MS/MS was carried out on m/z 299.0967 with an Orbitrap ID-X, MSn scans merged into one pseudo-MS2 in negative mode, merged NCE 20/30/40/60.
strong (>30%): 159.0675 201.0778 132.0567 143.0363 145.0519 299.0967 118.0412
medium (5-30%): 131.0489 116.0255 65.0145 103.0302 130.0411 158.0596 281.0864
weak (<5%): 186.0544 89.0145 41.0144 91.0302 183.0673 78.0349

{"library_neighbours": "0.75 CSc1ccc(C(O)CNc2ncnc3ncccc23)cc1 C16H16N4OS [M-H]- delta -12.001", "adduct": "[M-H]-", "formula": "C15H16N4OS", "fragments": "201.0778 C10H9N4O-, 159.0675 C8H7N4-, 158.0596 C8H6N4-, 145.0519 C7H5N4-, 143.0363 C7H3N4-, 132.0567 C7H6N3-, 131.0489 C7H5N3-, 130.0411 C7H4N3-", "groups": "alcohol, pyridine, thiophene, pyrimidine", "smiles": "CC(O)(CNc1ncnc2cnccc12)Cc1ccsc1"}
